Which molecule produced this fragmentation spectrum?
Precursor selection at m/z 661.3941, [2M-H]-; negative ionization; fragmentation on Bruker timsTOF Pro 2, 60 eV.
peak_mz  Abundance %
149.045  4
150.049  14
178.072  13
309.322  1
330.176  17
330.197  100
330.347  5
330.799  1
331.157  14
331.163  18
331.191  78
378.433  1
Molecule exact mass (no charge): 331.2008. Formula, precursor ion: C34H49N10O4-. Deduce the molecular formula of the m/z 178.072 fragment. C7H8N5O-. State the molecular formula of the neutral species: C17H25N5O2. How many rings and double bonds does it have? 8. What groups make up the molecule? amide. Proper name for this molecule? 4-cyclohexyl-N-(2-{8-oxo-7H,8H-[1,2,4]triazolo[4,3-a]pyrazin-3-yl}ethyl)butanamide. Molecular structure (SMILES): O=C(CCCC1CCCCC1)NCCc1nnc2c(=O)[nH]ccn12.
